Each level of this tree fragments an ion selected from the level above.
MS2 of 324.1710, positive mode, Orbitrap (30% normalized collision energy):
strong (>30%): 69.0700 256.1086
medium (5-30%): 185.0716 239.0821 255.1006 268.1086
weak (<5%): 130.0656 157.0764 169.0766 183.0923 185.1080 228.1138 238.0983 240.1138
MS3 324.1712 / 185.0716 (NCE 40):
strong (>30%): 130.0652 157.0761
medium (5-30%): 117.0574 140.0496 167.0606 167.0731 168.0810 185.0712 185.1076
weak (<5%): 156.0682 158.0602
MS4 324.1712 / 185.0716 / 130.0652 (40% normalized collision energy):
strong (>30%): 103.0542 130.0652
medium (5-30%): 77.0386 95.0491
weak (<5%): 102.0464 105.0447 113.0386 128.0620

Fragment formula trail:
C19H22N3O2+, minus C8H13NO gives C11H9N2O+, minus C2HNO gives C9H8N+
Adduct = [M+H]+
Formula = C19H21N3O2
Class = Amino acids, peptides, and analogues
Smiles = C=CC(C)(C)c1[nH]c2ccccc2c1C=C1NC(=O)C(C)NC1=O
Name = neoechinulin A
Main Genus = Aspergillus
